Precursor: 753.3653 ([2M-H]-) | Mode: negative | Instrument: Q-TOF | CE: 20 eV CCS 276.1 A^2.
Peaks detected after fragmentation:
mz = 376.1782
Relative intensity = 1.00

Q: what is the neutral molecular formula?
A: C21H23N5O2
